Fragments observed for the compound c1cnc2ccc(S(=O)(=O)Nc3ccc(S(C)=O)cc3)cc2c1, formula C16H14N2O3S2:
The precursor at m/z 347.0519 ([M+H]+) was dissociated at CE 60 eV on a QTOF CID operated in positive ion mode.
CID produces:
data <- data.frame(mz = c(129.0578, 140.0169, 138.0375, 102.0465, 128.0498, 108.0453, 92.0498, 111.0268),
  intensity = c(100, 16, 8, 8, 7, 6, 2, 2),
  label = c("C9H7N+", "C6H6NOS+", "C7H8NS+", NA, "C9H6N+", NA, "C6H6N+", "C6H7S+"))
Collision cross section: 167.8
